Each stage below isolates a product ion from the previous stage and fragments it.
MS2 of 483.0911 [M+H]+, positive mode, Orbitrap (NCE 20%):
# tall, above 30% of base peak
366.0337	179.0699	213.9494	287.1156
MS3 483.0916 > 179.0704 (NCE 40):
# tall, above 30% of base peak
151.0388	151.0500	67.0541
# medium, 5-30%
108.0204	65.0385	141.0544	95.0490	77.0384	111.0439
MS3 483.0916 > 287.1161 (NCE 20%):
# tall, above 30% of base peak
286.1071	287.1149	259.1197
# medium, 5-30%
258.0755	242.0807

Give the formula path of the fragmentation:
C24H24BrN2O4+ -(C5H9BrO3)-> C19H15N2O+
Q: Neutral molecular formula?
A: C24H23BrN2O4
Q: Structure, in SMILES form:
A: CCOc1ccc(C(CNC(=O)c2ccc(Br)o2)c2c[nH]c3ccccc23)cc1OC
